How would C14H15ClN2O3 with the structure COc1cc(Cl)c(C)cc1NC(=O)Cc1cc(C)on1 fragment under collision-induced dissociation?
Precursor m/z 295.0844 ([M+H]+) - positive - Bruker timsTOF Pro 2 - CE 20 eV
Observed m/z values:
strong (>30%): 172.0531 [C8H11ClNO+] 277.0747 [C14H14ClN2O2+]
medium (5-30%): 96.0453 [C5H6NO+] 124.0400 [C6H6NO2+] 295.0850 [C14H16ClN2O3+]
weak (<5%): 157.0298 [C10H5O2+]
